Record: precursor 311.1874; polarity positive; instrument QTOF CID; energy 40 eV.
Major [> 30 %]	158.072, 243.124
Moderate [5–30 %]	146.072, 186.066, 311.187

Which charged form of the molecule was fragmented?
[M+H]+
From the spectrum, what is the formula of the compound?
C18H22N4O
Elucidated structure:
CC(C1CC1)N(C(=O)Cn1nccc1-c1ccncc1)C1CC1
